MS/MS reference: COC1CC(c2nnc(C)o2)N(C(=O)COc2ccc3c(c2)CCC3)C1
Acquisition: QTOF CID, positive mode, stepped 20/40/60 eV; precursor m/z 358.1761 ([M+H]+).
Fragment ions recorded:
91.055 | 25 "C7H7+" / 100.076 | 15 "C5H10NO+" / 115.055 | 27 "C9H7+" / 117.071 | 53 "C9H9+" / 119.086 | 26 "C9H11+" / 147.081 | 81 "C10H11O+" / 171.082 | 19 / 214.124 | 18 "C14H16NO+" / 224.104 | 24 "C10H14N3O3+" / 231.114 | 23 / 274.145 | 61 "C16H20NO3+" / 358.176 | 100 "C19H24N3O4+"
Ion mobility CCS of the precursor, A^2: 176.5
